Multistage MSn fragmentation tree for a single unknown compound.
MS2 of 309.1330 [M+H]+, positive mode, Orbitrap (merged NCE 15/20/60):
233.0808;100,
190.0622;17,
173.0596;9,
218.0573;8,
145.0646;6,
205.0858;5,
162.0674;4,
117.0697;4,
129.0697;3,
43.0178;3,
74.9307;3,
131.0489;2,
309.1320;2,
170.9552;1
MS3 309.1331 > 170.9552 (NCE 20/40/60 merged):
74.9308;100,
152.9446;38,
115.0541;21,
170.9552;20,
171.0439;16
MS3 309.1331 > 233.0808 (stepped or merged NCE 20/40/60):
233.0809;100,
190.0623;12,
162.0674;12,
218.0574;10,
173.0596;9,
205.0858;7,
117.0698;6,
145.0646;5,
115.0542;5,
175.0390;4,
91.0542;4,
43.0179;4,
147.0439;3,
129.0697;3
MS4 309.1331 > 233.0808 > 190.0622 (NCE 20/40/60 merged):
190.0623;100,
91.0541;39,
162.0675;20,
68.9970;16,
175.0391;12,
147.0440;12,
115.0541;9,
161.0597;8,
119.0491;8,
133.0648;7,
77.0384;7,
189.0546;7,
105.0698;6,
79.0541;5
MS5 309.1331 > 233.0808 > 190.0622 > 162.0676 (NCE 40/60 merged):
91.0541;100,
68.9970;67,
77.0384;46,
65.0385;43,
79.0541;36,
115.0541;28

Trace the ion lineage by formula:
C16H21O6+ -(C3H8O2)-> C13H13O4+ -(C2H3O)-> C11H10O3+ -(CO)-> C10H10O2+
- Proposed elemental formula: C16H20O6
- Which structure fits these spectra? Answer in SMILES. COCCOCCc1c(C)c2cc(OC)c(O)cc2oc1=O
